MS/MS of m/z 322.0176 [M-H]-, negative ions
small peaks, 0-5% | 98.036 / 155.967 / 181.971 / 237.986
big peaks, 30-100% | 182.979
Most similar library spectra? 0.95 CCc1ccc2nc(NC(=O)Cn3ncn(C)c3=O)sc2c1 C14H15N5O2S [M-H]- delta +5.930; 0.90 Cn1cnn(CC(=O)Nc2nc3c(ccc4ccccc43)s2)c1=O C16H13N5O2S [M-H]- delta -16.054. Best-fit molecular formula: C12H10ClN5O2S. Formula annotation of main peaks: 182.979 C7H4ClN2S-. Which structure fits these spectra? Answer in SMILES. Cn1cnn(CC(=O)Nc2nc3c(Cl)cccc3s2)c1=O. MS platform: Bruker timsTOF Pro 2. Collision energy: 40 eV. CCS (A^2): 170.9.
